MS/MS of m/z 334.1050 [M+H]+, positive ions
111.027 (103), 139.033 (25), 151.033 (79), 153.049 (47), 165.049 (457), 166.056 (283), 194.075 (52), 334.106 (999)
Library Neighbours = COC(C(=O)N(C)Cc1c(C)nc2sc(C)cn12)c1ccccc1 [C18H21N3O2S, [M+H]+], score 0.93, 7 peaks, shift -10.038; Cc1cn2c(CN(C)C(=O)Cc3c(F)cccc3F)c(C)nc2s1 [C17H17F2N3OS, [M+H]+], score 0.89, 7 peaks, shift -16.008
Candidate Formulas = C13H20NO7P (0.0 ppm), C12H16FN3O7 (+1.5 ppm), C16H19N3OS2 (+2.3 ppm), C11H11F4N7O (+4.8 ppm), C9H24N3O4PS2 (+9.4 ppm); 70 CHNOPSFCl formulas within 10 ppm
Formula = C16H19N3OS2
Fragments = 194.075 C9H12N3S+; 166.056 C8H10N2S+; 165.049 C8H9N2S+; 153.049 C7H9N2S+; 151.033 C7H7N2S+; 111.027 C6H7S+
Smiles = Cc1cn2c(CN(C)C(=O)C(C)c3cccs3)c(C)nc2s1
Instrument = Bruker timsTOF Pro 2
Collision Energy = 20/40/60 eV combined
Ccs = 172.7
